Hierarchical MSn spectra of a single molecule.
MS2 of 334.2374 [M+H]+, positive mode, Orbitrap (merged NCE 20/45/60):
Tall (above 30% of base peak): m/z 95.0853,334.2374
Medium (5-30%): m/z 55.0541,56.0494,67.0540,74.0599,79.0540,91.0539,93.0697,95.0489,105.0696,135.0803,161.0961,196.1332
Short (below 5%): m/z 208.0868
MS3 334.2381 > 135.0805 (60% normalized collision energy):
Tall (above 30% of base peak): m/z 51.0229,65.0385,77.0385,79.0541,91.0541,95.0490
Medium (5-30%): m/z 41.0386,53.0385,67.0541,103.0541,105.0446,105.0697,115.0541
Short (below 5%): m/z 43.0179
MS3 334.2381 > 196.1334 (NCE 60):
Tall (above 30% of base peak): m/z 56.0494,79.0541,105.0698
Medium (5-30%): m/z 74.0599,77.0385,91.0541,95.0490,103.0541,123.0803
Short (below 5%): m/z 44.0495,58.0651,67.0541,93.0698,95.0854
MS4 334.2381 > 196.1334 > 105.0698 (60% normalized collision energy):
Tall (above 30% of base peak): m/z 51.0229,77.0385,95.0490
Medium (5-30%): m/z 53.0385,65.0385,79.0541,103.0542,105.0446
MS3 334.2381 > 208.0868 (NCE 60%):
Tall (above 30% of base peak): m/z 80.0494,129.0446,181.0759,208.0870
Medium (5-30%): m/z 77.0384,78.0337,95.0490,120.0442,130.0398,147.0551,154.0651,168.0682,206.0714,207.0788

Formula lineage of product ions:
C20H32NO3+ -(C11H21NO2)-> C9H11O+
C20H32NO3+ -(C9H14O)-> C11H18NO2+ -(C3H9NO2)-> C8H9+
Formula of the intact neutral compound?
C20H31NO3
SMILES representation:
Cc1cccc(C)c1OCC(O)CNC1CCCC12CCOCC2
